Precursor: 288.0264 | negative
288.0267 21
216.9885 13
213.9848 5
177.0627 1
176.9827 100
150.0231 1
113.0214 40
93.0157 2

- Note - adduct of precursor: [M-H]-
- Predicted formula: C10H9F2N3O3S
- Formula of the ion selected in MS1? C10H8F2N3O3S-
- Formula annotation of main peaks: 176.9827 C6H3F2O2S-, 113.0214 C6H3F2-
- Give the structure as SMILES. CCc1nc(NS(=O)(=O)c2cc(F)ccc2F)no1
- Instrument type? Bruker timsTOF Pro 2
- Collision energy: 20 eV
- CCS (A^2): 157.6
